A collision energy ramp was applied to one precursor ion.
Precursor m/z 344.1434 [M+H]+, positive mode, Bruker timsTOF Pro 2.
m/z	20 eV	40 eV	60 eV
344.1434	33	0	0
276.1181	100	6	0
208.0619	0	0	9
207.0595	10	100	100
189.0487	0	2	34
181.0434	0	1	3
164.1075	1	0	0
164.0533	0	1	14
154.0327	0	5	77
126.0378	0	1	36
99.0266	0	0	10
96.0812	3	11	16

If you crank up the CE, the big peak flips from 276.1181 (C14H18N3OS+) to 207.0595 (C10H11N2OS+).
Formula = C18H21N3O2S
Name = 5,6-dimethyl-2-(1-{10-oxa-4-azatricyclo[5.2.1.0,2,6]dec-8-en-4-yl}ethyl)-3H,4H-thieno[2,3-d]pyrimidin-4-one
Smiles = CC(c1nc2sc(C)c(C)c2c(=O)[nH]1)N1CC2C3C=CC(O3)C2C1
